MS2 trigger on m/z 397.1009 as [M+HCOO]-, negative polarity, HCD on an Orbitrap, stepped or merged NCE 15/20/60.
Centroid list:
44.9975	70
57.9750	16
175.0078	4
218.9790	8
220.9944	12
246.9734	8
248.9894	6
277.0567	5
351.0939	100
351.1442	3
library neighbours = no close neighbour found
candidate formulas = C15H20N4O2S2 (-0.2 ppm), C13H14F2N8S (-0.9 ppm), C16H26Cl2O2S (-1.0 ppm); 58 CHNOPSFCl formulas within 5 ppm
formula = C15H20N4O2S2
fragments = 351.0939 C15H19N4O2S2-; 44.9975 CHO2-
neutral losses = CH2O2 (formic acid from the adduct) to 351.0939
rdbe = 8
smiles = CCCCN1CNc2c(C(=O)OCC)sc3nc(SC)nc1c23
